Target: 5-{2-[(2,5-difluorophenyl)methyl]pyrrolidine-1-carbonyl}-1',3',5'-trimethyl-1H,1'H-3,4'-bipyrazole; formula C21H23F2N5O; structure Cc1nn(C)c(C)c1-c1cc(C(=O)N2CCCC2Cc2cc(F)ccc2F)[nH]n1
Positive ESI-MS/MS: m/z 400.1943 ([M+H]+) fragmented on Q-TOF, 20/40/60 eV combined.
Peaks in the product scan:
203.0937:100% [C10H11N4O+]
400.1957:88% [C21H24F2N5O+]
147.0920:23%
132.0683:12%
148.0892:9%
198.1093:8% [C11H14F2N+]
131.0616:7%
175.0880:6%
106.0656:5%
77.0385:4% [C6H5+]
146.0840:4%
79.0540:3%
